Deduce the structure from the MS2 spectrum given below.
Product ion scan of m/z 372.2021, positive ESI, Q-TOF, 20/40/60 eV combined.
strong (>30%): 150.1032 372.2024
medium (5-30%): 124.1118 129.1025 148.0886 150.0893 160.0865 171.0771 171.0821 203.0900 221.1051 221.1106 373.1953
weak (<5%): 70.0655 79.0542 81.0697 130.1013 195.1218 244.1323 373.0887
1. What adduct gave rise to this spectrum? [M+H]+
2. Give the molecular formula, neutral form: C19H25N5O3
3. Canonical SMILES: Cn1cc(N2CCCC(N3C(=O)C4CC5CCCCC5N4C3=O)C2=O)cn1
